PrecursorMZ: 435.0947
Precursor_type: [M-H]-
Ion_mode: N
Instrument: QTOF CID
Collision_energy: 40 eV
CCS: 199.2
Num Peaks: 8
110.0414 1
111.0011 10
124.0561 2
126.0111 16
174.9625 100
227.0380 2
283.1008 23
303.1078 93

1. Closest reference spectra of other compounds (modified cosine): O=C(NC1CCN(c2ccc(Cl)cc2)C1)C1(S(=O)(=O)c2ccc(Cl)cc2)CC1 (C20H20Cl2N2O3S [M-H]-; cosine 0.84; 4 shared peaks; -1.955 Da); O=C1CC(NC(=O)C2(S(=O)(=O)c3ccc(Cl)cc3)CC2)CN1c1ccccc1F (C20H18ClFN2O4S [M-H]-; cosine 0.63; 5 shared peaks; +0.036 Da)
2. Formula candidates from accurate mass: C21H22ClFN2O3S (-0.9 ppm), C17H20F4N4OS2 (+1.2 ppm), C18H25FO7S2 (-1.4 ppm), C14H22ClFN8OS2 (-2.5 ppm), C18H18ClFN6O4 (-9.7 ppm); 301 CHNOPSFCl formulas within 10 ppm
3. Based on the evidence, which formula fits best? C21H22ClFN2O3S
4. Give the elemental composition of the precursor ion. C21H21ClFN2O3S-
5. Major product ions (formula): 174.9625 C6H4ClO2S-, 111.0011 C6H4Cl-
6. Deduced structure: O=C(NC1CCCN(c2ccccc2F)C1)C1(S(=O)(=O)c2ccc(Cl)cc2)CC1
